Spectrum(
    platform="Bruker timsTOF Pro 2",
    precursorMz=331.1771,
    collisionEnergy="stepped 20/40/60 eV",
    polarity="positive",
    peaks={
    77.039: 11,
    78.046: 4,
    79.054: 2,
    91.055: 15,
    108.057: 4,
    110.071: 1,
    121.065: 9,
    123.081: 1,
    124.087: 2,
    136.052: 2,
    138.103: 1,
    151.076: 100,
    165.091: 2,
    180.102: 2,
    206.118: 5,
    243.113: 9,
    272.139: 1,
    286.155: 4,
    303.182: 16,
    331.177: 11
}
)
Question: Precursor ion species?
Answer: [M+H]+
Question: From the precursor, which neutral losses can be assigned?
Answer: CO (carbon monoxide) to 303.182; CH3NO (formamide (or NH3 + CO)) to 286.155
Question: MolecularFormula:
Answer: C17H22N4O3
Question: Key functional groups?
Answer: lactam, methoxy, tertiary amine, benzene ring, piperazine, pyrazole
Question: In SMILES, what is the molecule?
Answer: COc1cc(CN2CCN(c3cnn(C)c3)C(=O)C2)cc(OC)c1
